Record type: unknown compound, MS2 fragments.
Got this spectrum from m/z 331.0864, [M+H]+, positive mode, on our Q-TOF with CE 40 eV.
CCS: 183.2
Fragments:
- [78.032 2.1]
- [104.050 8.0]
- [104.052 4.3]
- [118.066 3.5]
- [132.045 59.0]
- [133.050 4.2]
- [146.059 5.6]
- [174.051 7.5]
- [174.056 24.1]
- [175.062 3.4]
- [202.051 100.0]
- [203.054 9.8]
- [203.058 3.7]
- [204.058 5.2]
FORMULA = C15H14N4O3S
GROUPS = amide, imide, benzene ring
SMILES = c1ccc(N2C(=O)CCC2=O)cc1C(=O)Nc1nnc(CC)s1
